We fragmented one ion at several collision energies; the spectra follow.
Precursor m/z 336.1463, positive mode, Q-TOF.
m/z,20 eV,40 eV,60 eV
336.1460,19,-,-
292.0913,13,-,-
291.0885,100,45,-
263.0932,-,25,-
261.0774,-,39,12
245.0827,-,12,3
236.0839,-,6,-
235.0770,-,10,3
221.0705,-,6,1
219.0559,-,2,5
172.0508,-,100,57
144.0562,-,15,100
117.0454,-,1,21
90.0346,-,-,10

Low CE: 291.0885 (C16H11N4O2+) most intense. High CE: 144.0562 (C8H6N3+) most intense.
{"adduct": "[M+H]+", "formula": "C18H17N5O2", "smiles": "CN(C)C(=O)c1cccc(NC(=O)c2cccc(-c3ncn[nH]3)c2)c1", "name": "N-[3-(dimethylcarbamoyl)phenyl]-3-(1H-1,2,4-triazol-5-yl)benzamide"}
